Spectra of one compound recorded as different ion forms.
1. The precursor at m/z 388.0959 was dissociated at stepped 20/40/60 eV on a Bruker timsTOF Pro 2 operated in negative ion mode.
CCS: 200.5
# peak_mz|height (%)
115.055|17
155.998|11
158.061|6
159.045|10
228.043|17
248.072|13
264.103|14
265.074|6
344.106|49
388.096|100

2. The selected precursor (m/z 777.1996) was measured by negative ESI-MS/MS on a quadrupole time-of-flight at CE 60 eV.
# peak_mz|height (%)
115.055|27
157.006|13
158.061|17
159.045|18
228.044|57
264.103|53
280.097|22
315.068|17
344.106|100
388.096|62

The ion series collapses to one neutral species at 389.1032 from 388.0959 as [M-H]-, 389.1034 from 777.1996 as [2M-H]-.
1. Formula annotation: C20H20ClNO5
2. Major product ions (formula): from the [M-H]- precursor, 344.106 C19H19ClNO3-; 264.103 C17H14NO2-; 228.043 C10H11ClNO3-; 155.998 C7H5ClO2-; 115.055 C9H7-
3. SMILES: CCOc1c(Cl)cc(C(=O)NC2(C(=O)O)Cc3ccccc3C2)cc1OC
